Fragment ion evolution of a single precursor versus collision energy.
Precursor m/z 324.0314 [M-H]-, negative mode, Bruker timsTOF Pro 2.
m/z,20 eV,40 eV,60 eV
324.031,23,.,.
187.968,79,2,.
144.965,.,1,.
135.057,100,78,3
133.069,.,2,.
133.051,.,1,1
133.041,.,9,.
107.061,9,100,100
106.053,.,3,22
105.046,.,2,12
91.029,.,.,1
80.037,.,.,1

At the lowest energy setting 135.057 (C7H7N2O-) is the base peak; at the highest, 107.061 (C6H7N2-) is.
FRAGMENTS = 187.968 C7H4Cl2NO-; 135.057 C7H7N2O-; 107.061 C6H7N2-; 106.053 C6H6N2-; 105.046 C6H5N2-
FORMULA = C14H13Cl2N3O2
SMILES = O=C(NC1(c2ncc[nH]2)CCOC1)c1cccc(Cl)c1Cl
